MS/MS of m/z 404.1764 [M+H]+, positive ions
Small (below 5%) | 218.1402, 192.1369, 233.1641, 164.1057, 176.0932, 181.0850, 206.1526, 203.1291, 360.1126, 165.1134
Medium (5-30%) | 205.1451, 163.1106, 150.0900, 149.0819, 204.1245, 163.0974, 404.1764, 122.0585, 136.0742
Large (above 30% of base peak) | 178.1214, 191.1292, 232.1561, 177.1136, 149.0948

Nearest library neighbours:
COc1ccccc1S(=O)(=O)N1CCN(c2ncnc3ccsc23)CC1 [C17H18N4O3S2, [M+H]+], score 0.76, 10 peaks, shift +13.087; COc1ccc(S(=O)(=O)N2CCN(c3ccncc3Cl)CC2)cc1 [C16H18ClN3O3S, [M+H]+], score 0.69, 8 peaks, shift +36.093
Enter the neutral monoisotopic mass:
403.1678
Formulas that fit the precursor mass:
C17H32Cl2FNO4 (-0.3 ppm), C11H24ClF6N7 (+1.3 ppm), C19H25N5O3S (+3.3 ppm), C19H25F4N3S (-3.5 ppm); 56 CHNOPSFCl formulas within 5 ppm
What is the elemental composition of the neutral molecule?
C19H25N5O3S
Can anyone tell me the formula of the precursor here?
C19H26N5O3S+
Enter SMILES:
CCC1CN2C=NC(N3CCN(S(=O)(=O)c4cccc(OC)c4)CC3)=CC2=N1
Proposed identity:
1-{2-ETHYL-2H,3H-IMIDAZO[1,2-C]PYRIMIDIN-7-YL}-4-(3-METHOXYBENZENESULFONYL)PIPERAZINE
MS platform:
Orbitrap ID-X
Collision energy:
60% (normalized)
